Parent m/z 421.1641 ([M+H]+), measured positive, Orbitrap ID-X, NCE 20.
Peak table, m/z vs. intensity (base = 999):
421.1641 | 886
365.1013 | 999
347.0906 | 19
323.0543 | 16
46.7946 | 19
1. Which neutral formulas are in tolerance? C25H24O6 (-1.1 ppm), C17H26ClFN4O5 (-1.8 ppm), C11H29N6O7PS (+2.9 ppm), C10H23ClF6N8O (-4.6 ppm); 92 CHNOPSFCl formulas within 5 ppm
2. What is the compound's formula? C25H24O6
3. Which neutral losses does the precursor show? C4H8 (butene) to 365.1013
4. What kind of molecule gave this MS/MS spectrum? Phenylpropanoids and polyketides > Flavonoids
5. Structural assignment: CC(C)=CCc1c(-c2ccc(O)c3c2OC(C)(C)C=C3)oc2cc(O)cc(O)c2c1=O
6. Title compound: Kuwanon A
7. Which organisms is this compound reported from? Morus alba, Morus lhou
